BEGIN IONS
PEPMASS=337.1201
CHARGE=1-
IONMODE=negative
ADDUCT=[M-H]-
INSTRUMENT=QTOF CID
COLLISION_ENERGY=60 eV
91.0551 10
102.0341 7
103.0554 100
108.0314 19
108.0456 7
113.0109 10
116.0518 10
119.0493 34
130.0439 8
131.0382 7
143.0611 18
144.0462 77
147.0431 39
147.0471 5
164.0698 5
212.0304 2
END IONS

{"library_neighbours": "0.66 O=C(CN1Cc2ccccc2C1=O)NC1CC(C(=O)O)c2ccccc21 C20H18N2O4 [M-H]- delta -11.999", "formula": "C19H18N2O4", "precursor_ion": "C19H17N2O4-", "fragments": "144.0462 C9H6NO-; 143.0611 C9H7N2-; 130.0439 C9H6O-; 119.0493 C8H7O-; 116.0518 C8H6N-; 113.0109 C4H3NO3-; 103.0554 C8H7-; 91.0551 C7H7-", "name": "2-{2-[4-(cyanomethyl)phenoxy]acetamido}-3-phenylpropanoic acid", "smiles": "N#CCc1ccc(OCC(=O)NC(Cc2ccccc2)C(=O)O)cc1"}
